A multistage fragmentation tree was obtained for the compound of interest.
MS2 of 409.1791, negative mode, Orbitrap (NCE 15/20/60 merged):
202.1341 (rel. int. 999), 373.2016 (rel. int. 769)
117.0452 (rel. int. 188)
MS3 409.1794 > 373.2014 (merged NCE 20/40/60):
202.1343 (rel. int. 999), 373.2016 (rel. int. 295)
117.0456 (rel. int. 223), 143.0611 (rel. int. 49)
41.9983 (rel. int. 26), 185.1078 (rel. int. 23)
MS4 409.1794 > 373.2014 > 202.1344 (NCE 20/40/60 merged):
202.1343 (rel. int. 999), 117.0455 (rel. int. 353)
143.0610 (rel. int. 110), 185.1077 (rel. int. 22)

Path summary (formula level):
C23H26ClN4O- -(ClH)-> C23H25N4O- -(C11H9NO)-> C12H16N3-
ADDUCT: [M+Cl]-
FORMULA: C23H26N4O
SMILES: CC(C)CC(NC(=O)Cc1cn(C)c2ccccc12)c1nc2ccccc2[nH]1
